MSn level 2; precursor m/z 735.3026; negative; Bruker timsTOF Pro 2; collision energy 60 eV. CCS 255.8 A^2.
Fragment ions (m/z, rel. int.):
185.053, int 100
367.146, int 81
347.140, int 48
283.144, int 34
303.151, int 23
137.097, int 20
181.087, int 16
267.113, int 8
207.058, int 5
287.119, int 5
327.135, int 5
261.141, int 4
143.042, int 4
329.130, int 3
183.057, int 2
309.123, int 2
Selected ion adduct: [2M-H]-. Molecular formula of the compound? C18H22F2N2O4. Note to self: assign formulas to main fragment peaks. 303.151 C17H20FN2O2-; 267.113 C16H15N2O2-; 185.053 C8H7F2N2O-; 181.087 C10H13O3-; 137.097 C9H13O-. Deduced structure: CC(=O)Nc1cc(NC(=O)CC2(CC(=O)O)CCCCC2)c(F)cc1F.
